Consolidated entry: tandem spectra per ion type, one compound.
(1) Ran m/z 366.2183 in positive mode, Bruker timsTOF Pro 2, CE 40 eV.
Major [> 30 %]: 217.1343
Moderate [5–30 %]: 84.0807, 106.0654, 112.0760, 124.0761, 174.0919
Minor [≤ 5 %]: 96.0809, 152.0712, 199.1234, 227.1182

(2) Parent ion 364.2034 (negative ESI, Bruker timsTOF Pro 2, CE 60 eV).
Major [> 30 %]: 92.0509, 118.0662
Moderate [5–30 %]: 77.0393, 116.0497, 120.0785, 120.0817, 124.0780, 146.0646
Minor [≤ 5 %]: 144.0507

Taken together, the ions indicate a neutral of 365.2110 from 366.2183 as [M+H]+; 365.2107 from 364.2034 as [M-H]-.
{"formula": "C22H27N3O2", "fragments": "from the [M-H]- precursor, 124.0780 C7H10NO-; 120.0817 C8H10N-; 118.0662 C8H8N-; 116.0497 C8H6N-; 92.0509 C6H6N-", "smiles": "c1ccccc1N(CC)C(=O)CN1CCCC(C(=O)Nc2ccccc2)C1"}
